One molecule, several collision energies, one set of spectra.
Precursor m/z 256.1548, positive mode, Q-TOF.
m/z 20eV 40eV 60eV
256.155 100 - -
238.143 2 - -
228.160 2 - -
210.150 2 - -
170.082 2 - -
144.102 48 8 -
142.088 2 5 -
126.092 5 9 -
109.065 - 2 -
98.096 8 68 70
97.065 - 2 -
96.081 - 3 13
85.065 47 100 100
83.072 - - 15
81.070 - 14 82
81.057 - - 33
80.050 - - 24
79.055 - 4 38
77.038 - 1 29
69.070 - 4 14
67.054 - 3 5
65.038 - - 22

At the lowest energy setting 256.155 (C13H22NO4+) is the base peak; at the highest, 85.065 (C5H9O+) is.
Precursor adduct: [M+H]+
Assign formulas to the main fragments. 144.102 C7H14NO2+; 98.096 C6H12N+; 96.081 C6H10N+; 85.065 C5H9O+; 83.072 C5H9N+; 81.070 C6H9+; 81.057 C5H7N+; 80.050 C5H6N+
Assigned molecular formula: C13H21NO4
Propose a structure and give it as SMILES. CC1CCOC1C(=O)N1CC(C)C(C)(C(=O)O)C1
